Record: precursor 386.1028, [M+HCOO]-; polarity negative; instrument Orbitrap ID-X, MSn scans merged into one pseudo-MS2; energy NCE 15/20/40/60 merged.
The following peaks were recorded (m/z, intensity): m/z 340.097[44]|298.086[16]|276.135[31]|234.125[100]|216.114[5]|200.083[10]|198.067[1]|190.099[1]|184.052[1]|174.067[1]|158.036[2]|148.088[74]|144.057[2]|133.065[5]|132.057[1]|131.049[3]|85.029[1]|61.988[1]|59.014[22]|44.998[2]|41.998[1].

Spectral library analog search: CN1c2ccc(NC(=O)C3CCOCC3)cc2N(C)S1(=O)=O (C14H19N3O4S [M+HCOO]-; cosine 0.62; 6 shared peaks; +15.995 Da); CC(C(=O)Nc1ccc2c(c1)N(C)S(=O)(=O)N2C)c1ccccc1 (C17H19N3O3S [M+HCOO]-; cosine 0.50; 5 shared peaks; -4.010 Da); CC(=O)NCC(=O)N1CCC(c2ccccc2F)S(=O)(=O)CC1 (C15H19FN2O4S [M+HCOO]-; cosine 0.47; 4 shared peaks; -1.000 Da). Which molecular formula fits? C14H19N3O5S. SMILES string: CC(=O)OC(C)(C)C(=O)Nc1ccc2c(c1)N(C)S(=O)(=O)N2C.
